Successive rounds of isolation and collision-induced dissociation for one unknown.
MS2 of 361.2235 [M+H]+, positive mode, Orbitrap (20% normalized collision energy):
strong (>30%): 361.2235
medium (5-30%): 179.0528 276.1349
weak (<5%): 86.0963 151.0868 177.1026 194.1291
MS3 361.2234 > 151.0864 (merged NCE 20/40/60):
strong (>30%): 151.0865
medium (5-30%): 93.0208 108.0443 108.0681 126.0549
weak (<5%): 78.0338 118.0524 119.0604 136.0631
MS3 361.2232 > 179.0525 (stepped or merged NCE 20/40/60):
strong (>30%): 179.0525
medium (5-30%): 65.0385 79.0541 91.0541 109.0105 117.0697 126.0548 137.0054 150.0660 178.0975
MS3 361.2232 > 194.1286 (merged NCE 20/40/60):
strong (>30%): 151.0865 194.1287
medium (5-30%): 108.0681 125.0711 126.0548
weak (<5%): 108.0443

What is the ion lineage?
C19H29N4O3+ -(C11H18N2O2)-> C8H11N2O+
C19H29N4O3+ -(C9H13NO2)-> C10H16N3O+
{"formula": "C19H28N4O3", "smiles": "O=C(C1CC(=O)N(CC(C)C)C1)N1CCN(c2cc(OC)ccn2)CC1"}
